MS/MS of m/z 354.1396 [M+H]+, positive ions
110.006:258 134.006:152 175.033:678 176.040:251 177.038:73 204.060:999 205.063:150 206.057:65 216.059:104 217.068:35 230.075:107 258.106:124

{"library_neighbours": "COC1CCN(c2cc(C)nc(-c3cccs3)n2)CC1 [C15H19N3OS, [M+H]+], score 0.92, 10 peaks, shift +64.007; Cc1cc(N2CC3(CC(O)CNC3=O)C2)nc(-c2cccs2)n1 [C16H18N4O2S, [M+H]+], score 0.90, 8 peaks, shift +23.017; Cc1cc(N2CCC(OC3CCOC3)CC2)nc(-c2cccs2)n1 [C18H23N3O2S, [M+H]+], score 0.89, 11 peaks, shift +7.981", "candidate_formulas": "C19H25Cl2NO (+2.8 ppm), C12H18F3N5O4 (+3.5 ppm), C18H19N5OS (+3.7 ppm), C17H18F3N3O2 (-7.9 ppm), C13H24ClN3O6 (-8.6 ppm); 68 CHNOPSFCl formulas within 10 ppm", "formula": "C18H19N5OS", "groups": "piperidine; thiophene; pyrimidine", "smiles": "c1(OC2CCN(c3cc(C)nc(-c4cccs4)n3)CC2)cnccn1", "name": "4-methyl-6-[4-(pyrazin-2-yloxy)piperidin-1-yl]-2-(thiophen-2-yl)pyrimidine", "instrument": "Bruker timsTOF Pro 2", "collision_energy": "60 eV", "ccs": "190.4"}
